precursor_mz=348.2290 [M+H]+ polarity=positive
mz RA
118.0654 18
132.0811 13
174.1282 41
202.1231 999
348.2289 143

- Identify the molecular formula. C19H29N3O3
- Name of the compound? 4-(azepan-1-yl)-N-{[3-(hydroxymethyl)morpholin-3-yl]methyl}benzamide
- Putative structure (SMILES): O=C(NCC1(CO)COCCN1)c1ccc(N2CCCCCC2)cc1
- Instrument: Bruker timsTOF Pro 2
- Collision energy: stepped 20/40/60 eV
- CCS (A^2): 193.8
